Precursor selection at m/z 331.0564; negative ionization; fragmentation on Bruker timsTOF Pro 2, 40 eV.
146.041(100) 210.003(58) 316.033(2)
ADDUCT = [M-H]-
FORMULA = C16H13FN2O3S
PRECURSOR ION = C16H12FN2O3S-
GROUPS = methoxy, aniline nitrogen, sulfonamide, benzene ring, pyridine, aryl fluoride
SMILES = COc1ccc(NS(=O)(=O)c2ccc(F)c3ncccc23)cc1
